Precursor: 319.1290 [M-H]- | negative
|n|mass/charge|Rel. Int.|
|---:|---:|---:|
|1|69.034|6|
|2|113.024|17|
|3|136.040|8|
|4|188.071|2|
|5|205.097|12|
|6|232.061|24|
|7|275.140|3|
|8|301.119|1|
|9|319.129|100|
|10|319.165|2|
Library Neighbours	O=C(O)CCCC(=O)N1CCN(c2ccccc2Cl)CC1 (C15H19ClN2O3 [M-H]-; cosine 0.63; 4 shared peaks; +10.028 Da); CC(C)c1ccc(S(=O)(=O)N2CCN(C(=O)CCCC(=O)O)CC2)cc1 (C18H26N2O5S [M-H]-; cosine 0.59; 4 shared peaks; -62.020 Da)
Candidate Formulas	C12H24F3O4P (-0.5 ppm), C16H20N2O5 (-3.0 ppm), C14H19F3N2O3 (+4.7 ppm); 22 CHNOPSFCl formulas within 5 ppm
Formula	C16H20N2O5
Neutral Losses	C4H9NO (morpholine) to 232.061
Smiles	O=C(O)CCCC(=O)Nc1ccccc1C(=O)N1CCOCC1
Instrument	Orbitrap ID-X
Collision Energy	20% (normalized)
